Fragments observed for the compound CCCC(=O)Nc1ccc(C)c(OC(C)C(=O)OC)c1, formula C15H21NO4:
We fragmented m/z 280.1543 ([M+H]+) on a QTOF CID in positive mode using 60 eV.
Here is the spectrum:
abundant (over 30%)	77.0388; 79.0543; 94.0654; 106.0656; 109.0525; 117.0574; 122.0607
less abundant (5 to 30%)	80.0496; 89.0390; 91.0545; 93.0574; 103.0548; 105.0702; 107.0494; 115.0550; 124.0759; 131.0731; 132.0808; 135.0680; 150.0918
CCS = 165.0
